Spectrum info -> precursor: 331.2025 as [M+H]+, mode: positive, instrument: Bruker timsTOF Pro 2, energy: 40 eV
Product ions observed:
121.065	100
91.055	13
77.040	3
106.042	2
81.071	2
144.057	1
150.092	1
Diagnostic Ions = 91.055 = benzyl/tropylium, 77.040 = phenyl
Formula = C19H26N2O3
Rdbe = 8
Smiles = C#CCNC(=O)CN(Cc1cccc(OC)c1)C1CCC(O)CC1
